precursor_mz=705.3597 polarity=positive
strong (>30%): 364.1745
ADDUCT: [2M+Na]+
NEUTRAL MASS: 341.1852
FORMULA: C18H23N5O2
RDBE: 10
INSTRUMENT: Bruker timsTOF Pro 2
COLLISION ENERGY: 60 eV
CCS: 256.6
